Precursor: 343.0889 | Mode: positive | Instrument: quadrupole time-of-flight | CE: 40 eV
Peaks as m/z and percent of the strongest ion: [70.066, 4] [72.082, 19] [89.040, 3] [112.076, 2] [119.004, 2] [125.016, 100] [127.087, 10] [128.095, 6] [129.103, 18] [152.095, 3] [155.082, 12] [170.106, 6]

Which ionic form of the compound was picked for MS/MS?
[M+H]+
Which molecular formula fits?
C15H19ClN2O3S
Elucidated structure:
O=C(CS(=O)Cc1ccccc1Cl)NCC(=O)N1CCCC1
